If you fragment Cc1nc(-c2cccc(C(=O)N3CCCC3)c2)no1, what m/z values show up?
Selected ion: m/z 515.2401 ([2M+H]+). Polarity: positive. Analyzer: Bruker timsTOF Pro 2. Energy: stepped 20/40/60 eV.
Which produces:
mass:258.1242; rel_int:100 / mass:187.0509; rel_int:26 / mass:216.1154; rel_int:16 / mass:145.0402; rel_int:12 / mass:98.0590; rel_int:4 / mass:216.1037; rel_int:2
CCS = 221.2
